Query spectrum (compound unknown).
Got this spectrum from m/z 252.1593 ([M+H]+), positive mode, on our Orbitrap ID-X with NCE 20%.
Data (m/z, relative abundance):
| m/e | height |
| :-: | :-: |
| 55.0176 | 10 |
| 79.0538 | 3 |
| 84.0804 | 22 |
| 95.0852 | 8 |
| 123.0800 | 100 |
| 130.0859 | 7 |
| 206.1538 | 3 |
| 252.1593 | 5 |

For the [M+H]+ case the neutral comes to 252.1593 - 1.0073 = 251.1520 Da.
Searched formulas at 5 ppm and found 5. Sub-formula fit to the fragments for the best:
C12H23F2NS +0.4 ppm, 20%
C14H21NO3 -0.5 ppm, 100%
C9H22ClN5O +2.9 ppm, 14%
C7H21N7OS -3.2 ppm, 26%
C8H22N5O2P +3.6 ppm, 31%
Since C14H21NO3 explains more fragment intensity than any rival, it was chosen (-0.5 ppm, RDBE 5).
Fragment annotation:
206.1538 C13H20NO+, loss of formic acid (or H2O + CO) (CH2O2)
130.0859 C6H12NO2+, loss of C8H10O
123.0800 C8H11O+, loss of C6H11NO2
95.0852 C7H11+, loss of C7H11NO3
84.0804 C5H10N+, loss of C9H12O3
79.0538 C6H7+, loss of C8H15NO3
55.0176 C3H3O+, loss of C11H19NO2
Solution: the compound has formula C14H21NO3 and SMILES C1(C(=O)NC2(C(=O)O)CCCC2)CC12CCCC2.
Record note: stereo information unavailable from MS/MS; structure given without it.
